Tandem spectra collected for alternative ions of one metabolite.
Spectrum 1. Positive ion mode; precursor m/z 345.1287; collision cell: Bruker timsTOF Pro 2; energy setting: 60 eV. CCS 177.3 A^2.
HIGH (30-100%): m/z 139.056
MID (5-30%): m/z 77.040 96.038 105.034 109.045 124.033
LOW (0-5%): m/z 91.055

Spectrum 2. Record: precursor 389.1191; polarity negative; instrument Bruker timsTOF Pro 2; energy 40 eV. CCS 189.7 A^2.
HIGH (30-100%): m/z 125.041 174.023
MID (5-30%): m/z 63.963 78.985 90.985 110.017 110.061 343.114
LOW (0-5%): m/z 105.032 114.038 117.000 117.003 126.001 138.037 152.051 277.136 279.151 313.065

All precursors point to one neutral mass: 344.1214 from 345.1287 as [M+H]+; 344.1209 from 389.1191 as [M+HCOO]-.
1. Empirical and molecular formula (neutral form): C15H21FN2O4S
2. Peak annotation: from the [M+HCOO]- precursor, 343.114 C15H20FN2O4S-; 174.023 C6H8NO3S-; 125.041 C7H6FO-; 110.017 C6H3FO-; 90.985 C2H3O2S-
3. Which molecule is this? 3-[(1,1-dioxo-1lambda6-thiolan-3-yl)methyl]-1-[(3-fluoro-4-methoxyphenyl)methyl]-1-methylurea
4. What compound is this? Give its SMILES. C(=O)(NCC1CCS(=O)(=O)C1)N(C)Cc1ccc(OC)c(F)c1
